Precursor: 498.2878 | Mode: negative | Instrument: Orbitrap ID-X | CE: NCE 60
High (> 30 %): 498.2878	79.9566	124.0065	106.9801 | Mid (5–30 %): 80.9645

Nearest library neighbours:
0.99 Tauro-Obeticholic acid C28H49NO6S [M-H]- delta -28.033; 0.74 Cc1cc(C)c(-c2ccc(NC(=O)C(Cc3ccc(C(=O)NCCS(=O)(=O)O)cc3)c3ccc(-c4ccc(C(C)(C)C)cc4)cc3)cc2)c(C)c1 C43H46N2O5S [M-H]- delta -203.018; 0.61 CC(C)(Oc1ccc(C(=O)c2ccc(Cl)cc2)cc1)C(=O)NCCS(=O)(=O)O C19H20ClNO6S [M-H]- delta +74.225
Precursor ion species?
[M-H]-
Neutral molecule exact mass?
499.2968
Formulas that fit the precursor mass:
C23H42F4N3O2P (0.0 ppm), C23H47Cl2N3O4 (+1.4 ppm), C26H45NO6S (-3.4 ppm); 52 CHNOPSFCl formulas within 5 ppm
Formula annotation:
C26H45NO6S
What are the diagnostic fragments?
124.0065 = taurine; 79.9566 = SO3 radical anion
DBE:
5
What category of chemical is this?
Lipids and lipid-like molecules > Steroids and steroid derivatives > Bile acids, alcohols and derivatives
How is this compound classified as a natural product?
Terpenoids; Steroids
Which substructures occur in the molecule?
amide, alcohol, sulfonic acid, steroid-type tetracycle
Structure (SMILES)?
CC(CCC(=O)NCCS(=O)(=O)O)C1CCC2C3C(O)CC4CC(O)CCC4(C)C3CCC12C
